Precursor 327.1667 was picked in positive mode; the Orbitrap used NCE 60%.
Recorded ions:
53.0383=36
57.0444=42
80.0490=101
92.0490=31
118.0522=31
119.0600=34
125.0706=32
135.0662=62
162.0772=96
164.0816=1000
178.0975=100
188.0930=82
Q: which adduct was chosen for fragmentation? [M+H]+. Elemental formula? C15H18N8O. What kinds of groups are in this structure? aniline nitrogen. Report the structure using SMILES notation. Cc1nnc2ccc(N3CC(N(C)c4nccn(C)c4=O)C3)nn12.
